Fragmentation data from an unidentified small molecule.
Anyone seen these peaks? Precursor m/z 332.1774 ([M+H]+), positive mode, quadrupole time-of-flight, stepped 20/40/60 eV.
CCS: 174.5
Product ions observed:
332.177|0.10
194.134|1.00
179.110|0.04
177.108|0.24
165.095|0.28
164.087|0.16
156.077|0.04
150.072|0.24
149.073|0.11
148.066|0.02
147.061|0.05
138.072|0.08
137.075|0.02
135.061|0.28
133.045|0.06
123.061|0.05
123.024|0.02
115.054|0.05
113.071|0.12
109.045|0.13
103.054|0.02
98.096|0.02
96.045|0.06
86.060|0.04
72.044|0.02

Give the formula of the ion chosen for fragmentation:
C18H23FN3O2+
Main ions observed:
194.134 C12H17FN+, 177.108 C12H14F+, 165.095 C10H12FN+, 164.087 C10H11FN+, 135.061 C9H8F+
Which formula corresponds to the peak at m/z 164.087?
C10H11FN+
Informative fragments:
109.045 = fluorobenzyl
Molecular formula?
C18H22FN3O2
From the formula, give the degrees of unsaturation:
9
Functional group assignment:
urea; benzene ring; aryl fluoride
Deduced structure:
Cc1noc(C)c1NC(=O)NC1(C(C)(C)c2ccc(F)cc2)CC1
